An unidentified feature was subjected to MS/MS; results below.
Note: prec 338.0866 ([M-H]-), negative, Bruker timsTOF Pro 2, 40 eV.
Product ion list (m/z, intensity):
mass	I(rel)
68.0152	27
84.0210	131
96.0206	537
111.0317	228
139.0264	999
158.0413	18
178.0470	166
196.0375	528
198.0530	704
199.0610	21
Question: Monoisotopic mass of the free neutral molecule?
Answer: 339.0943
Question: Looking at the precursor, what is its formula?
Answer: C14H11F3N5O2-
Question: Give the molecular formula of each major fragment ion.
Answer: 198.0530 C10H7F3N-, 139.0264 C4H3N4O2-, 96.0206 C3H2N3O-
Question: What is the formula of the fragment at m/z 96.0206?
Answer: C3H2N3O-
Question: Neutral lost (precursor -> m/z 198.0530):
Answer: C4H4N4O2
Question: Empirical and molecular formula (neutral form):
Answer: C14H12F3N5O2
Question: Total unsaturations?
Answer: 10
Question: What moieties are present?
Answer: amide; benzene ring; indole; trifluoromethyl
Question: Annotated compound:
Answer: 1-methyl-N-[(5-oxo-4,5-dihydro-1H-1,2,4-triazol-3-yl)methyl]-5-(trifluoromethyl)-1H-indole-2-carboxamide
Question: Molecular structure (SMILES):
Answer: Cn1c(C(=O)NCc2n[nH]c(=O)[nH]2)cc2cc(C(F)(F)F)ccc21
